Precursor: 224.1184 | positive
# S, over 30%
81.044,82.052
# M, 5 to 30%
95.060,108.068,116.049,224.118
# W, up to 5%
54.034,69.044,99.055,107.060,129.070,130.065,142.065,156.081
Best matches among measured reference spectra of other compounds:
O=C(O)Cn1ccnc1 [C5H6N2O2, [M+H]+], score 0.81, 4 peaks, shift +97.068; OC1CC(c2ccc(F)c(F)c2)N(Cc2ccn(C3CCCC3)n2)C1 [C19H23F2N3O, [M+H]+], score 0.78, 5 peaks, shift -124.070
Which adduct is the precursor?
[M+H]+
Monoisotopic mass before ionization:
223.1109
Formula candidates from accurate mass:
C14H13N3 (+0.8 ppm), C6H17N5O2S (+3.7 ppm), C11H14FN3O (-4.3 ppm)
Formula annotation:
C14H13N3
Compound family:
Organoheterocyclic compounds > Imidazopyridines
Proposed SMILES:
N#Cc1ccc(C2CCCc3cncn32)cc1
Name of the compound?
Fadrozole
Instrument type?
Orbitrap ID-X
CE:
45% (normalized)
